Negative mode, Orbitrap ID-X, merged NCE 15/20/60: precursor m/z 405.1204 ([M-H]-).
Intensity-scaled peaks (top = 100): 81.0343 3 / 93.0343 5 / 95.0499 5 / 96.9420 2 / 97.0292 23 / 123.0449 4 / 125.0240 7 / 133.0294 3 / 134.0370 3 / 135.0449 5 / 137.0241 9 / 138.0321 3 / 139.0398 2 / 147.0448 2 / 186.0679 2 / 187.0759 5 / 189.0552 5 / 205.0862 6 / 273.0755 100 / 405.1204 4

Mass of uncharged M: 406.1264
Determine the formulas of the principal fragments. 273.0755 C15H13O5-; 205.0862 C12H13O3-; 137.0241 C7H5O3-; 125.0240 C6H5O3-; 97.0292 C5H5O2-
m/z 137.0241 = C7H5O3-
Which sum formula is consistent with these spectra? C20H22O9
Equivalents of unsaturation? 10
Class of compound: Flavonoid glycosides
Give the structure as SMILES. OCC1OC(Oc2cc(O)c3c(c2)OC(c2ccc(O)cc2)C(O)C3)C(O)C1O
